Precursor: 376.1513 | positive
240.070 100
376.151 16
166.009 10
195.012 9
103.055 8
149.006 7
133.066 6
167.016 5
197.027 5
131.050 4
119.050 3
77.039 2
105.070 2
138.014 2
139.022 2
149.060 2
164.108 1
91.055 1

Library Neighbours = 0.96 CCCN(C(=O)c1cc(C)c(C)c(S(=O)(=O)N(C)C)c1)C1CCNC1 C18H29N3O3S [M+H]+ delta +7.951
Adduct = [M+H]+
Formula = C16H23F2N3O3S
Rdbe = 6
Smiles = Cc1cc(C(=O)N2CCNCC2C(F)F)cc(S(=O)(=O)N(C)C)c1C
Name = 5-[2-(difluoromethyl)piperazine-1-carbonyl]-N,N,2,3-tetramethylbenzene-1-sulfonamide
Instrument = Bruker timsTOF Pro 2
Collision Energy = stepped 20/40/60 eV
Ccs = 193.6
